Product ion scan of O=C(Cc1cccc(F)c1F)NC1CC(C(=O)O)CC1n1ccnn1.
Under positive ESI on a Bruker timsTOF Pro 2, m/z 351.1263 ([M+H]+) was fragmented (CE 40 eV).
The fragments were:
80.050; 2 | 82.066; 100 C5H8N+ | 110.061; 7 | 127.036; 43 C7H5F2+ | 128.071; 74 C6H10NO2+ | 151.087; 2 | 168.090; 4 | 169.097; 3 | 172.057; 4 C8H8F2NO+
CCS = 170.2
